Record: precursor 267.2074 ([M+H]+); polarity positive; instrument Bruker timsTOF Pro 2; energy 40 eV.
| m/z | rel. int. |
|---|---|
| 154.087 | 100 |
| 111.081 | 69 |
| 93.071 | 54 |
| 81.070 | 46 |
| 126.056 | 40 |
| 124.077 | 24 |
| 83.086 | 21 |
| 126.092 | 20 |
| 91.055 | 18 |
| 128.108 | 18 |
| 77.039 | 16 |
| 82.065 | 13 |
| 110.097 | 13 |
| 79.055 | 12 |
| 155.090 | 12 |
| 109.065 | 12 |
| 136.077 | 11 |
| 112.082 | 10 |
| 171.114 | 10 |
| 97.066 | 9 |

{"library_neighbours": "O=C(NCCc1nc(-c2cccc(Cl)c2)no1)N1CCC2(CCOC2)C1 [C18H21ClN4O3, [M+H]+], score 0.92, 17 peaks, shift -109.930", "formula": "C15H26N2O2", "precursor_ion": "C15H27N2O2+", "smiles": "CCC(CC1CC1)NC(=O)N1CCC2(CCOC2)C1", "name": "N-(1-cyclopropylbutan-2-yl)-2-oxa-7-azaspiro[4.4]nonane-7-carboxamide"}
